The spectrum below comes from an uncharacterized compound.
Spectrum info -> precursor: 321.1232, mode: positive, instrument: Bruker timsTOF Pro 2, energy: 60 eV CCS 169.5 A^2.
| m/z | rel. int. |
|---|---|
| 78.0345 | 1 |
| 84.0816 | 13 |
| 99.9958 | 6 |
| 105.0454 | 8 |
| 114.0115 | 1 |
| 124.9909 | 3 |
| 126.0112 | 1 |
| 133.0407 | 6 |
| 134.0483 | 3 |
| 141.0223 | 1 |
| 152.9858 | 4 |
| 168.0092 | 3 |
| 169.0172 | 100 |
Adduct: [M+H]+
Formula: C14H17ClN6O
Smiles: Cc1nccc(NC(=O)N2CCCC(n3ccnn3)C2)c1Cl
